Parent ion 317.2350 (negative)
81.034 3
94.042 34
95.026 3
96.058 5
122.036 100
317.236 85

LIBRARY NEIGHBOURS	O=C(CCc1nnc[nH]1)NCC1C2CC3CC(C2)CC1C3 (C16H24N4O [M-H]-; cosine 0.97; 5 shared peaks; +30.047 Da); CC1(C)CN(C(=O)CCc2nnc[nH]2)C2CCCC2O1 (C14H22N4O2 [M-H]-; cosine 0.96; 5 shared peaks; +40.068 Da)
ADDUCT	[M-H]-
CANDIDATE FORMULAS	C18H30N4O (+1.0 ppm), C16H35N2O2P (-4.2 ppm), C15H34N4OS (-9.6 ppm); 9 CHNOPSFCl formulas within 10 ppm
FORMULA	C18H30N4O
FRAGMENTS	122.036 C5H4N3O-, 96.058 C4H6N3-, 94.042 C4H4N3-
SMILES	O=C(CCc1nnc[nH]1)NCC1(C2CCCCC2)CCCCC1
NAME	N-({[1,1'-bi(cyclohexane)]-1-yl}methyl)-3-(4H-1,2,4-triazol-3-yl)propanamide
INSTRUMENT	Bruker timsTOF Pro 2
COLLISION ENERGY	40 eV
CCS	179.5
